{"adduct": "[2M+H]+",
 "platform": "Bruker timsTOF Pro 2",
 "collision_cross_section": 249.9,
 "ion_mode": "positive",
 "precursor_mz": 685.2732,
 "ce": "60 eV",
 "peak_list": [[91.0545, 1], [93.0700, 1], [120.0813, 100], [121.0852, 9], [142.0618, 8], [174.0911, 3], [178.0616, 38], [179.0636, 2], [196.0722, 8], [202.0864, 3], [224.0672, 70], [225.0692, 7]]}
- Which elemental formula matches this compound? C17H18N4O4
- Give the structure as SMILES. Cc1ccc(N2CC(C(=O)Nc3ccn(CC(=O)O)n3)CC2=O)cc1
